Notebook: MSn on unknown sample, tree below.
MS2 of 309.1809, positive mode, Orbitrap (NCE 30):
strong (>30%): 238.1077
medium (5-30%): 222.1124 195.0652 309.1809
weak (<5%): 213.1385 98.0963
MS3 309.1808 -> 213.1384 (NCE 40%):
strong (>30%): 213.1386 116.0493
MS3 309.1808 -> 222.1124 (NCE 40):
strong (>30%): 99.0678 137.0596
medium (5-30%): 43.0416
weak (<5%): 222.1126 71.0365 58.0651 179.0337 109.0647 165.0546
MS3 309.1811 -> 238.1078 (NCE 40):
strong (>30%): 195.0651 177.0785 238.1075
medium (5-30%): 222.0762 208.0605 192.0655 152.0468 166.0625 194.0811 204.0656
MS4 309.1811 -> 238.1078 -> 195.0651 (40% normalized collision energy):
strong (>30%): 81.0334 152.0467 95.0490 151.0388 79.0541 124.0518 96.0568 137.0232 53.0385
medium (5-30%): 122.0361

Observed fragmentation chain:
C16H25N2O4+ -(C2H8O4)-> C14H17N2+
C16H25N2O4+ -(C4H9NO)-> C12H16NO3+
C16H25N2O4+ -(C4H9N)-> C12H16NO4+ -(C2H5N)-> C10H11O4+
{"adduct": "[M+H]+", "formula": "C16H24N2O4", "smiles": "COc1cc(C(=O)NCCN2CCCC2)cc(OC)c1OC"}
